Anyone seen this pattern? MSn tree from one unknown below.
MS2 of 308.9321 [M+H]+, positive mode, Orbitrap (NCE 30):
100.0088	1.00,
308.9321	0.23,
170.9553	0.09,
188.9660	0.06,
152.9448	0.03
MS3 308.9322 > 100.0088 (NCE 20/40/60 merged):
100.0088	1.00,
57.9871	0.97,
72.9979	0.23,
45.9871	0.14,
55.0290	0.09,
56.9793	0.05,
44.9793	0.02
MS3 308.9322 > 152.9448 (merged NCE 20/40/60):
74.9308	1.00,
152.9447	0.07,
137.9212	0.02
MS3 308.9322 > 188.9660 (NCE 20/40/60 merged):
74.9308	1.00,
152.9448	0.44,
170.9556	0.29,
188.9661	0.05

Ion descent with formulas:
C9H7Cl2N2O2S2+ -(C6H3Cl2O2S)-> C3H4N2S+
Neutral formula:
C9H6Cl2N2O2S2
Annotation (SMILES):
O=S(=O)(Nc1nccs1)c1cc(Cl)ccc1Cl
Record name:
2,5-dichloro-N-(1,3-thiazol-2-yl)benzenesulfonamide
